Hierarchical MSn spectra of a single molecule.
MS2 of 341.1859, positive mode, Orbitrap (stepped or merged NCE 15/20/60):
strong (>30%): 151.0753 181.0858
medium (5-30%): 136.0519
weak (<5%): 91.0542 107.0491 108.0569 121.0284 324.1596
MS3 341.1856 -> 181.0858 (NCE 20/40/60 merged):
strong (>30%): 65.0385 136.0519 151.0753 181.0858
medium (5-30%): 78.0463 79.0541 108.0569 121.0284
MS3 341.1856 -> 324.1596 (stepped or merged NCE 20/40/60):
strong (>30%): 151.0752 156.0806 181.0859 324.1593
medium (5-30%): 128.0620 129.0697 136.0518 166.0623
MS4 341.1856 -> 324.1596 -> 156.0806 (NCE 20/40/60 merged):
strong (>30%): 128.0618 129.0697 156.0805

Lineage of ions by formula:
C20H25N2O3+ -(C10H12N2)-> C10H13O3+
C20H25N2O3+ -(H3N)-> C20H22NO3+ -(C9H12O3)-> C11H10N+
adduct: [M+H]+
formula: C20H24N2O3
smiles: COc1cc(OC)c(OC)cc1CNCCc1c[nH]c2ccccc12
name: 2-(1H-indol-3-yl)-N-(2,4,5-trimethoxybenzyl)ethanamine
